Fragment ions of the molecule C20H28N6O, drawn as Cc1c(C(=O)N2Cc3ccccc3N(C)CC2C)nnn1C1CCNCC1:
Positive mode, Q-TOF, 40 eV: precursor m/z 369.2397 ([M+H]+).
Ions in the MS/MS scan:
82.065	11	C5H8N+
84.081	38	C5H10N+
120.081	6	C8H10N+
132.081	5	C9H10N+
134.097	5	C9H12N+
139.087	5
144.081	5	C10H10N+
145.089	30	C10H11N+
160.112	100	C11H14N+
167.093	22	C7H11N4O+
175.124	10	C11H15N2+
176.130	7	C11H16N2+
Collision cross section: 194.0
